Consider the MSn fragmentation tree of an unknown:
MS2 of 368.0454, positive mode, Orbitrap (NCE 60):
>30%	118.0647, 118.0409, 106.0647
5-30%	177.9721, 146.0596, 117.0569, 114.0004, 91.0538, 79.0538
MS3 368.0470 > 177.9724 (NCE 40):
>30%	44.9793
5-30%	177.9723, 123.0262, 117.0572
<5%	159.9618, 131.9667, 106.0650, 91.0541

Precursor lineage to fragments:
C15H15ClN3O4S+ -(C10H10N2O2)-> C5H5ClNO2S+
adduct	[M+H]+
formula	C15H14ClN3O4S
class	Amino acids, peptides, and analogues
smiles	NC(C(=O)NC1C(=O)N2C(C(=O)O)=C(Cl)CSC12)c1ccccc1
name	cefaclor
